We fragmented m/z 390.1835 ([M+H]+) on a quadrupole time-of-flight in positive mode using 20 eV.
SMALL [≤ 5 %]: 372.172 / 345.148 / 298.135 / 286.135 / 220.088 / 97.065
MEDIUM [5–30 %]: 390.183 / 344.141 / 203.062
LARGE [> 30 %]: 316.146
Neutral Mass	389.1751
Precursor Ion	C20H25FN3O4+
Fragments	344.141 C18H19FN3O3+, 316.146 C17H19FN3O2+, 220.088 C11H11FN3O+, 203.062 C11H8FN2O+
Neutral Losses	C2H6O (ethanol) to 344.141
Formula	C20H24FN3O4
Rdbe	10
Groups	ester, amide, benzene ring, pyrazole, aryl fluoride
Smiles	CCOC(=O)C(NC(=O)c1cc(C)n(-c2cccc(F)c2)n1)C1CCOCC1
